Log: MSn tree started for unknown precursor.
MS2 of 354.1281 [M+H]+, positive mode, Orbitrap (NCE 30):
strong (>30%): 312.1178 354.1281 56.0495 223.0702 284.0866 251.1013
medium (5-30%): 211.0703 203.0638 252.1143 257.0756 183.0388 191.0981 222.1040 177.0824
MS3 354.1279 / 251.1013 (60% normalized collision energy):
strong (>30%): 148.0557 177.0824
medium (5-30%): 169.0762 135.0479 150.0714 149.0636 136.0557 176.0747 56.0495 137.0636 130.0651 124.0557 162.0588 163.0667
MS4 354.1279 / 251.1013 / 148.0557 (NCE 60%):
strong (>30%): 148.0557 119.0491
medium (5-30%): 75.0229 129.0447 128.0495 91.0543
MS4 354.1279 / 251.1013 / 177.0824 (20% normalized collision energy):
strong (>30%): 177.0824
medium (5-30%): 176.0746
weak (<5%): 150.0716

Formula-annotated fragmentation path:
C16H21FN3O3S+, minus C3H5NO3 gives C13H16FN2S+, minus C4H9NS gives C9H7FN+
C16H21FN3O3S+, minus C3H5NO3 gives C13H16FN2S+, minus C3H6S gives C10H10FN2+
{"formula": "C16H20FN3O3S", "smiles": "CC(=O)NCC1CN(c2ccc(N3CCSCC3)c(F)c2)C(=O)O1", "name": "Sutezolid"}
